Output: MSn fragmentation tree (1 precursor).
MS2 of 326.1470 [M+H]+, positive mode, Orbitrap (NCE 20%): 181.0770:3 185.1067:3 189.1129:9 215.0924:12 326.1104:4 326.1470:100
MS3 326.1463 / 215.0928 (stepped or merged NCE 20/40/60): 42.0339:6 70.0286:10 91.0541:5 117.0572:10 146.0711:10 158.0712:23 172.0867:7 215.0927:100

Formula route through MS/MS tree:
C16H19F3N3O+, minus C5H7N2O gives C11H12F3N+
Suggest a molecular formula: C16H18F3N3O. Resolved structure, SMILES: Cn1nccc1-c1ccc(CCNC(=O)CCC(F)(F)F)cc1.
